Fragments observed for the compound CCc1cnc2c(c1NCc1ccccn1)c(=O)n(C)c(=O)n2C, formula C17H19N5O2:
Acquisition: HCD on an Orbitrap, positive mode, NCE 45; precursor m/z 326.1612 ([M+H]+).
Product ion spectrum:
Product m/z  I(rel)  label
65.038  65
80.049  60  C5H6N+
81.033  109
92.049  119  C6H6N+
107.060  270  C6H7N2+
110.060  999
163.086  187
176.082  60  C9H10N3O+
220.108  369  C11H14N3O2+
233.103  136  C11H13N4O2+
241.144  185
247.119  228  C12H15N4O2+
269.140  67
308.152  70  C17H18N5O+
326.161  797  C17H20N5O2+
